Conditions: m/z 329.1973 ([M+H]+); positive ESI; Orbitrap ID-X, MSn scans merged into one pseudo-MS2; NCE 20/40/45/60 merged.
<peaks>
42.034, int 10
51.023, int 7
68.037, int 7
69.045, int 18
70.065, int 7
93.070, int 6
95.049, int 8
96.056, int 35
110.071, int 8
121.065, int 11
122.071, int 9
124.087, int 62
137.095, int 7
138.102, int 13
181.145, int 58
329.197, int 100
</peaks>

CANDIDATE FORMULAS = C18H24N4O2 (+0.3 ppm), C15H25FN4O3 (-3.2 ppm), C17H28O6 (+4.4 ppm); 16 CHNOPSFCl formulas within 5 ppm
FORMULA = C18H24N4O2
FRAGMENTS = 181.145 C9H17N4+; 124.087 C6H10N3+; 96.056 C4H6N3+
SMILES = CCn1ccnc1N1CCN(C(=O)C(C)Oc2ccccc2)CC1
